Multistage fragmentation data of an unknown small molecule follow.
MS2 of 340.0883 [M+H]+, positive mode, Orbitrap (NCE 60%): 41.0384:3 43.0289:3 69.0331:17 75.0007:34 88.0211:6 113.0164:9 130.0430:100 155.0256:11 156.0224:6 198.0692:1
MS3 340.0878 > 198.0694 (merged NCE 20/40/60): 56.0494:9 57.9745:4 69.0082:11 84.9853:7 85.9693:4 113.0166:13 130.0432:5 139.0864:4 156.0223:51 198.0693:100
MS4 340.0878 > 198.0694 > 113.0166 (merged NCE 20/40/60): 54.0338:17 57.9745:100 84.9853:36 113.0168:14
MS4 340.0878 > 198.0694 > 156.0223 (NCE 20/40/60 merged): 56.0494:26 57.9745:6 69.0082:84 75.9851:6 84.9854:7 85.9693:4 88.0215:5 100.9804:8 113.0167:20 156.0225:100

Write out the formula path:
C15H19ClN3O2S+ -(C7H7ClO)-> C8H12N3OS+ -(C4H7NO)-> C4H5N2S+
C15H19ClN3O2S+ -(C7H7ClO)-> C8H12N3OS+ -(C3H6)-> C5H6N3OS+
Question: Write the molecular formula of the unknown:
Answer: C15H18ClN3O2S
Question: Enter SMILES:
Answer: CCc1nnc(NC(=O)CCCOc2ccc(Cl)cc2C)s1
